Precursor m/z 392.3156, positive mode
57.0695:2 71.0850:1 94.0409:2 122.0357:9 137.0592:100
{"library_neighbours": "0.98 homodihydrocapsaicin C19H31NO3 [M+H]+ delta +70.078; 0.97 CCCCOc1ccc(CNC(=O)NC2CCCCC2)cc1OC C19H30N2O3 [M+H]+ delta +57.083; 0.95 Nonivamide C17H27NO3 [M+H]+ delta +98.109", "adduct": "[M+H]+", "formula": "C24H41NO3", "fragments": "137.0592 C8H9O2+, 122.0357 C7H6O2+", "smiles": "CCCCCCCCCCCCCCCC(=O)NCc1ccc(O)c(OC)c1", "name": "Palvanil", "instrument": "Orbitrap ID-X", "collision_energy": "NCE 60"}
